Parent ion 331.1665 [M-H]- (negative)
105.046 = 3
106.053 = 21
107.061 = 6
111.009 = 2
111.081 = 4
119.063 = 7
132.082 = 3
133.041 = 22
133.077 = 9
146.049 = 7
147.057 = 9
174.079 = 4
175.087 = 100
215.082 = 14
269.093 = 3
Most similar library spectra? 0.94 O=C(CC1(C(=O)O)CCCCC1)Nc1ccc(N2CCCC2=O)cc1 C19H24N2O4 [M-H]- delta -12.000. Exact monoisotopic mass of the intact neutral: 332.1736. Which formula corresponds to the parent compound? C18H24N2O4. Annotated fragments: 215.082 C12H11N2O2-, 175.087 C10H11N2O-, 133.041 C7H5N2O-. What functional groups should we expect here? carboxylic acid; amide; lactam; benzene ring. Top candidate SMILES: N1(c2ccc(NC(=O)CC(CC)(CC)C(=O)O)cc2)CCCC1=O. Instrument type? Bruker timsTOF Pro 2. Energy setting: 60 eV. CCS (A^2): 189.6.
